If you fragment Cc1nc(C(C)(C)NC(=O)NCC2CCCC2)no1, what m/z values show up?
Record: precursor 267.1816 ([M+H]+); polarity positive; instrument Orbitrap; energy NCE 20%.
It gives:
142.0972 (100)(C6H12N3O+) 58.0649 (55)(C3H8N+) 125.0707 (37)(C6H9N2O+) 83.0601 (5)(C4H7N2+) 100.1118 (5)(C6H14N+) 152.0703 (2)
